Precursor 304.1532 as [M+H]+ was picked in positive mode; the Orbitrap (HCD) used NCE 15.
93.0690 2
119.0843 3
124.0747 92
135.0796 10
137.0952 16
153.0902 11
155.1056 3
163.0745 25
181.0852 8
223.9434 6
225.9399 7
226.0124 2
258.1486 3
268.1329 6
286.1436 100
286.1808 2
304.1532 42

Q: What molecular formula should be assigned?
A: C17H21NO4
Q: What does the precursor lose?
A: H2O (water) to 286.1436
Q: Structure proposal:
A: COc1ccc(NC(=O)C2CC(=O)OC23CCCCC3)cc1
